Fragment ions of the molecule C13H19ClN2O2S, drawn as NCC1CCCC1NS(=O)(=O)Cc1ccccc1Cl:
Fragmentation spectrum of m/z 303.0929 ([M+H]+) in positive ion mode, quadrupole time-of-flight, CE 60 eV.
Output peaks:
ProductMz|RA|annotation
89.039|0.23|C7H5+
90.047|0.09|C7H6+
99.000|0.13|C3H3N2S+
125.016|1.00|C7H6Cl+
